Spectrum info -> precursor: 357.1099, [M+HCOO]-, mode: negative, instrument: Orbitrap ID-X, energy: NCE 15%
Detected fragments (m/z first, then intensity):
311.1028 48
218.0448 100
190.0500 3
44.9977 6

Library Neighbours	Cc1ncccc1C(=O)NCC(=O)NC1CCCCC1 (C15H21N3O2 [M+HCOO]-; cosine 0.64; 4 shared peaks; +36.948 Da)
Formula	C17H16N2O4
Fragments	311.1028 C17H15N2O4-, 218.0448 C11H8NO4-
Smiles	O=C(NCC(O)c1ccc(-c2ccco2)o1)Nc1ccccc1
